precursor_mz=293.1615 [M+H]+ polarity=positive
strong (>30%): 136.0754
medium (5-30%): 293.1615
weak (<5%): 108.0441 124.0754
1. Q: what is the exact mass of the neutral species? 292.1535
2. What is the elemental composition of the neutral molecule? C14H20N4O3
3. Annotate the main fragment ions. 136.0754 C8H10NO+; 108.0441 C6H6NO+
4. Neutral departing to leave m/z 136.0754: C6H11N3O2
5. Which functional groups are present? lactam, urea, pyridine, piperazine
6. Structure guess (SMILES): CCOc1ncccc1CNC(=O)N1CCNC(=O)C1C
7. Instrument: Orbitrap ID-X
8. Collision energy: NCE 15
